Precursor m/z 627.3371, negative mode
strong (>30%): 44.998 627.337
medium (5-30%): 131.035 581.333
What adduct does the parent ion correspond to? [M+HCOO]-. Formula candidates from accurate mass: C18H48FN10O8P (+1.8 ppm), C31H50O10 (-2.6 ppm), C27H54N2O7S2 (+2.8 ppm), C20H49ClF2N10O3S (+3.9 ppm); 133 CHNOPSFCl formulas within 5 ppm. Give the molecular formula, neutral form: C31H50O10. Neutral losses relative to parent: CH2O2 (formic acid from the adduct) to 581.333. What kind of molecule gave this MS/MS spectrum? Terpene glycosides. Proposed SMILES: C=CC1(C)C=C2CCC3C(C)(C)C(OC4OC(CO)C(O)C4O)CCC3(C)C2CC1OC1OC(C)C(O)C(O)C1O. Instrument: Orbitrap ID-X. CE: 20% (normalized).
